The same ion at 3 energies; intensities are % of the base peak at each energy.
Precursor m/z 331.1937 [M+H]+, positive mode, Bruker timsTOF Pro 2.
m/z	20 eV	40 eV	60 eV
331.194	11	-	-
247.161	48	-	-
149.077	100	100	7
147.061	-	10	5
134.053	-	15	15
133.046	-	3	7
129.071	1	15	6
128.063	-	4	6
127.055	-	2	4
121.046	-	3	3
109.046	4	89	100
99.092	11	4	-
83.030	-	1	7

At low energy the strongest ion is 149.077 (C10H10F+), but at high energy 109.046 (C7H6F+) outgrows it.
Assign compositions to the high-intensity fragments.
247.161 C15H20FN2+, 149.077 C10H10F+, 134.053 C9H7F+, 109.046 C7H6F+, 99.092 C5H11N2+
Which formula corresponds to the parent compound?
C18H23FN4O
Assigned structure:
Cc1noc(C2CN(CC3CC3c3ccc(F)cc3)CCN2C)n1
